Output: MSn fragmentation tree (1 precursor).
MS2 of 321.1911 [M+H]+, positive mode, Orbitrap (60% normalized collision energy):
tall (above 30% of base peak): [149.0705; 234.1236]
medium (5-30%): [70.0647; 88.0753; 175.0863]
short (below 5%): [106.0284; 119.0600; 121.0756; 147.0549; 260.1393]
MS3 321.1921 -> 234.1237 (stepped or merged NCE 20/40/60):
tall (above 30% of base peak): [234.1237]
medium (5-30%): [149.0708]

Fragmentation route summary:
C16H25N4O3+ -(C4H9NO)-> C12H16N3O2+
{"formula": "C16H24N4O3", "smiles": "C(=O)(c1ccc(N2CCN(CCO)CC2)nc1)N1CCOCC1"}
